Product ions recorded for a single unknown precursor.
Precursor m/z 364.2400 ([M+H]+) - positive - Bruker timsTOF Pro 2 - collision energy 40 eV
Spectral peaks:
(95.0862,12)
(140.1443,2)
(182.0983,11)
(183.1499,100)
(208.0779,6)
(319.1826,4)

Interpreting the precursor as [M+H]+ gives M = 364.2400 - 1.0073, i.e. 363.2327 Da.
Formula: C20H30FN3O2, +1.4 ppm, RDBE 7 (one of 23 candidates at 10 ppm).
Sub-formulas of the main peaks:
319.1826 C18H24FN2O2+, loss of dimethylamine or ethylamine (C2H7N)
208.0779 C11H11FNO2+, loss of C9H20N2
183.1499 C10H19N2O+, loss of C10H12FNO
182.0983 C10H13FNO+, loss of C10H18N2O
95.0862 C7H11+, loss of C13H20FN3O2
Which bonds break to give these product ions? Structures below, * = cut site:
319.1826 *CC1(CNC(=O)N2CCOC(c3cccc(F)c3)C2)CCCC1
208.0779 *C(=O)N1CCOC(c2cccc(F)c2)C1
183.1499 *C(=O)NCC1(CN(C)C)CCCC1
182.0983 *N1CCOC(c2cccc(F)c2)C1
The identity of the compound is CN(C)CC1(CNC(=O)N2CCOC(c3cccc(F)c3)C2)CCCC1, formula C20H30FN3O2.
